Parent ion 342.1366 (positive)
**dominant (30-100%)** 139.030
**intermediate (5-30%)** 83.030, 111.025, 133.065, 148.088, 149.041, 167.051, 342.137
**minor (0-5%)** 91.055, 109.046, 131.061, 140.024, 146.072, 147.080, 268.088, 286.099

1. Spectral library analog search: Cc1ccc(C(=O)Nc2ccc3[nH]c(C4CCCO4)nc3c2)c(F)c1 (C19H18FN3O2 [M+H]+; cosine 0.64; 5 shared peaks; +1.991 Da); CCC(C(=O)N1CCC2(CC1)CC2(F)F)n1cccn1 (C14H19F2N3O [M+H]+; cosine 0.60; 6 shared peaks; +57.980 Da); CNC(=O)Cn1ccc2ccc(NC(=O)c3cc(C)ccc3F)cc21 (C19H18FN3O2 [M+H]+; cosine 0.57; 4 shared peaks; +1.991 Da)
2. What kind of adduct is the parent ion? [M+H]+
3. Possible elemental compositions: C17H16FN5O2 (+1.5 ppm), C17H24FNOS2 (+2.9 ppm), C14H20FN5O2S (-8.4 ppm); 55 CHNOPSFCl formulas within 10 ppm
4. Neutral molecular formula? C17H16FN5O2
5. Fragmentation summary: 167.051 C9H8FO2+; 149.041 C9H6FO+; 133.065 C9H9O+; 111.025 C6H4FO+; 83.030 C5H4F+
6. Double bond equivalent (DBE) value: 12
7. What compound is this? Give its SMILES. c1ccc(F)c(OCC)c1C(=O)Nc1ccc(C)c(-n2cnnn2)c1
8. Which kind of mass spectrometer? Bruker timsTOF Pro 2
9. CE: 20/40/60 eV combined
10. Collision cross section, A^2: 188.0
